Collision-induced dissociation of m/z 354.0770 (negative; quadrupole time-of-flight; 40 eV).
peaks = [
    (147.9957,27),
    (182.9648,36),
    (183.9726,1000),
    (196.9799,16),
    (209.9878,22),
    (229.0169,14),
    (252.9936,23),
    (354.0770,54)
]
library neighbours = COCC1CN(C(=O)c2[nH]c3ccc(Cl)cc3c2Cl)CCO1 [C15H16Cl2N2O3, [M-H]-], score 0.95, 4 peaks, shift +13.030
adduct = [M-H]-
neutral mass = 355.0854
candidate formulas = C15H13N7O2S (-2.4 ppm), C16H19Cl2N3O2 (-3.3 ppm), C16H18ClNO6 (+5.7 ppm), C11H19Cl2N5O4 (+8.1 ppm); 113 CHNOPSFCl formulas within 10 ppm
formula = C16H19Cl2N3O2
fragments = 183.9726 C8H4Cl2N-; 182.9648 C8H3Cl2N-
smiles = CN(C)CC1CN(C(=O)c2[nH]c3ccc(Cl)cc3c2Cl)CCO1
